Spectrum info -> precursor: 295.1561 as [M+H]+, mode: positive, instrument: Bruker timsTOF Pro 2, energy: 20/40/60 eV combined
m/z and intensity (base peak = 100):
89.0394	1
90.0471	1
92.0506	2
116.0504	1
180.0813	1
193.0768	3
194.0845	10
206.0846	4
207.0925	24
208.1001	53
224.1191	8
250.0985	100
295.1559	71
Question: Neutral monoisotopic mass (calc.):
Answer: 294.1481
Question: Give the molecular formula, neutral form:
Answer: C17H18N4O
Question: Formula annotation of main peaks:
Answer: 250.0985 C15H12N3O+; 224.1191 C14H14N3+; 208.1001 C14H12N2+; 207.0925 C14H11N2+; 194.0845 C13H10N2+
Question: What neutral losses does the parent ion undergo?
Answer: C2H7N (dimethylamine or ethylamine) to 250.0985
Question: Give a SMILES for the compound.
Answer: c1ccc2ncn(-c3ccc(CNC(=O)NCC)cc3)c2c1
